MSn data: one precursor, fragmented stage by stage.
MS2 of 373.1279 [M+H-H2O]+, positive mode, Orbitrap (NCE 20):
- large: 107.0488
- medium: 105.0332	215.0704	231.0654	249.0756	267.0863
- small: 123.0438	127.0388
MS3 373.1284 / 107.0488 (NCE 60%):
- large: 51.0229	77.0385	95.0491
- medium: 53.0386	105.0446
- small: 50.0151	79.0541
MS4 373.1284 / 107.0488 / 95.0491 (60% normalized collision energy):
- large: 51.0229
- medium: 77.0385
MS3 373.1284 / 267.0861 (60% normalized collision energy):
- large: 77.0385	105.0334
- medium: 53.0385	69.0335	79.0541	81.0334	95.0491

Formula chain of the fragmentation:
C20H21O7+, minus C13H14O6 gives C7H7O+, minus C gives C6H7O+
C20H21O7+, minus C7H6O gives C13H15O6+
Question: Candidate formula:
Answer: C20H22O8
Question: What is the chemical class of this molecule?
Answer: Organooxygen compounds / Carbohydrates and carbohydrate conjugates
Question: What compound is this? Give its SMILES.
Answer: O=C(OCC1OC(Oc2ccccc2CO)C(O)C(O)C1O)c1ccccc1
Question: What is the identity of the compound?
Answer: Populin
